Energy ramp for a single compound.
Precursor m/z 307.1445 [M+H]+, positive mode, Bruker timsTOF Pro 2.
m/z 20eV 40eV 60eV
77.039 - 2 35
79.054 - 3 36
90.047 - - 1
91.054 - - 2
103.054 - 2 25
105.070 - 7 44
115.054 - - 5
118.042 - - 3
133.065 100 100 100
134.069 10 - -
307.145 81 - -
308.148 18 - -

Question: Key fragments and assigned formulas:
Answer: 133.065 C9H9O+; 105.070 C8H9+; 103.054 C8H7+; 79.054 C6H7+; 77.039 C6H5+
Question: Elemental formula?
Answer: C19H18N2O2
Question: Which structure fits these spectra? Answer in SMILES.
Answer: Cc1ccc2nc(CCc3ccc4c(c3)CCO4)[nH]c(=O)c2c1
